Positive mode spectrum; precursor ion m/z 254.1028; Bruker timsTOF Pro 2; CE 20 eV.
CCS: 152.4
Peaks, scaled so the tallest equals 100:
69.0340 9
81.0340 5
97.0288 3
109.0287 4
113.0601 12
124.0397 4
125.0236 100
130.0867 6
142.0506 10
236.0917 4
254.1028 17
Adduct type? [M+H]+
What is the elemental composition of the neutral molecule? C12H15NO5
Connectivity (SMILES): O=C(CC1CCOC1)NCc1ccc(C(=O)O)o1
Exam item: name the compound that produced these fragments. 5-{[2-(oxolan-3-yl)acetamido]methyl}furan-2-carboxylic acid
